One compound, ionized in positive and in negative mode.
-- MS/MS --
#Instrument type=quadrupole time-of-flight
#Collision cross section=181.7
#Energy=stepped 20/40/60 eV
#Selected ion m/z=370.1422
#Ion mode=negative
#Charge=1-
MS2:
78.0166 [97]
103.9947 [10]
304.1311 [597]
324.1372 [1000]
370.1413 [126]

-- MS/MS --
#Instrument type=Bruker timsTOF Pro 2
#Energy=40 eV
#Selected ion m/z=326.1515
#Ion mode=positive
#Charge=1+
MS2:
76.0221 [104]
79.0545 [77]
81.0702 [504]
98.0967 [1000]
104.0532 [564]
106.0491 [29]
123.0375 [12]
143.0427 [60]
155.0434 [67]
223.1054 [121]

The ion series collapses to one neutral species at 325.1440 from 370.1422 as [M+HCOO]-; 325.1442 from 326.1515 as [M+H]+.
Chemical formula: C13H22F3N3OS
Which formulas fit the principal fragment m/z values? from the [M+HCOO]- precursor, 324.1372 C13H21F3N3OS-; 78.0166 C2H2F2N-
Output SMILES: C1CSCCN1C1(CNC(=O)NCC(F)(F)F)CCCC1
